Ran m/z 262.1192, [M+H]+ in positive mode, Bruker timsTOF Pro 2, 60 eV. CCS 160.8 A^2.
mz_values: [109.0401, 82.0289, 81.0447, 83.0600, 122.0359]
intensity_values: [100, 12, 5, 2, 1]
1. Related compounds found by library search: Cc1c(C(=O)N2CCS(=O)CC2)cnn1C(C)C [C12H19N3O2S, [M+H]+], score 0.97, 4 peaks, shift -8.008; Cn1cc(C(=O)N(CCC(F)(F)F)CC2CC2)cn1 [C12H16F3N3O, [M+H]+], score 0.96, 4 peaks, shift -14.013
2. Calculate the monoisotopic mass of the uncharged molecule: 261.1113
3. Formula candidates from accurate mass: C10H16FN3O4 (-2.1 ppm), C13H15N3O3 (+2.2 ppm), C12H20ClNO3 (-4.8 ppm), C9H19F3NO2P (+5.3 ppm), C11H12FN7 (-7.3 ppm); 15 CHNOPSFCl formulas within 10 ppm
4. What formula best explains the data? C13H15N3O3
5. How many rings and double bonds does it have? 8
6. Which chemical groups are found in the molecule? amide, methoxy, benzene ring, pyrazole
7. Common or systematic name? N-(3,5-dimethoxyphenyl)-1-methyl-1H-pyrazole-4-carboxamide
8. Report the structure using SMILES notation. COc1cc(NC(=O)c2cnn(C)c2)cc(OC)c1
